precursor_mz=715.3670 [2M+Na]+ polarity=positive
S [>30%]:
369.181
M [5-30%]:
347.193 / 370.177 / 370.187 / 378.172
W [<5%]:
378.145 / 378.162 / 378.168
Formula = C19H26N2O4
Instrument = Bruker timsTOF Pro 2
Collision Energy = 20 eV
Ccs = 272.2
